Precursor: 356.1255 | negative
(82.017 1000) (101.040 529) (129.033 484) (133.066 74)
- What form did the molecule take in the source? [M-H]-
- Which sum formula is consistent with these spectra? C18H19N3O5
- Exercise: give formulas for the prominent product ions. 129.033 C9H5O-, 101.040 C8H5-, 82.017 C3H2N2O-
- RDBE: 11
- SMILES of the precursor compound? COCc1c(C(=O)NC2COCC2Oc2cn[nH]c2)oc2ccccc12
- MS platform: Bruker timsTOF Pro 2
- CE: 60 eV
- Collision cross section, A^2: 183.5
